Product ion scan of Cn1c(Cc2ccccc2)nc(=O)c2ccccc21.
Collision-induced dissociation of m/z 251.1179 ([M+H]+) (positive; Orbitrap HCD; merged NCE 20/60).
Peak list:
mz 91.0540 intensity 8 "C7H7+", mz 104.0492 intensity 5, mz 106.0649 intensity 2, mz 118.0650 intensity 2, mz 133.0758 intensity 2 "C8H9N2+", mz 146.0598 intensity 9, mz 148.0755 intensity 5, mz 193.0886 intensity 5, mz 208.0997 intensity 3 "C14H12N2+", mz 235.0868 intensity 16 "C15H11N2O+", mz 251.1178 intensity 100 "C16H15N2O+"
